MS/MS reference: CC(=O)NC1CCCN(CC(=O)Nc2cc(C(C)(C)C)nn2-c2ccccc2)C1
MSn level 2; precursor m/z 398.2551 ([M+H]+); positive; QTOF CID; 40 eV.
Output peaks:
    96.082;44 = C6H10N+
    114.092;2 = C6H12NO+
    126.092;8 = C7H12NO+
    155.119;100 = C8H15N2O+
    216.150;12 = C13H18N3+
    228.150;2 = C14H18N3+
    339.220;3 = C20H27N4O+
